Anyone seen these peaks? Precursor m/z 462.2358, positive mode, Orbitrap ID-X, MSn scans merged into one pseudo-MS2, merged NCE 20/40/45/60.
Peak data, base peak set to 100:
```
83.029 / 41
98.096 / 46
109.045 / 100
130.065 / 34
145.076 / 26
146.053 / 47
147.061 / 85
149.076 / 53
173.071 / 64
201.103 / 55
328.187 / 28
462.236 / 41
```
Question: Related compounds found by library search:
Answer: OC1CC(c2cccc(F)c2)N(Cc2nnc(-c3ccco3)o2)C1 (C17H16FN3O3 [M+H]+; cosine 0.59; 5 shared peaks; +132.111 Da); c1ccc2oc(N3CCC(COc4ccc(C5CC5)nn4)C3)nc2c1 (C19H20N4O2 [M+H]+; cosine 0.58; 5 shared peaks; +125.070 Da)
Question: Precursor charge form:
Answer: [M+H]+
Question: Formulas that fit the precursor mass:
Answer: C19H38ClF2N3O3S (-1.1 ppm), C28H29F2N3O (+1.4 ppm), C17H32ClF4N7O (-1.7 ppm), C20H33F6N3S (-3.1 ppm), C22H31F4N3O3 (-3.5 ppm); 72 CHNOPSFCl formulas within 5 ppm
Question: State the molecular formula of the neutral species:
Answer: C28H29F2N3O
Question: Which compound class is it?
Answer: Benzenoids > Benzene and substituted derivatives > Diphenylmethanes
Question: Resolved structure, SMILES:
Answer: O=c1[nH]c2ccccc2n1C1CCN(CCCC(c2ccc(F)cc2)c2ccc(F)cc2)CC1
Question: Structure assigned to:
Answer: pimozide
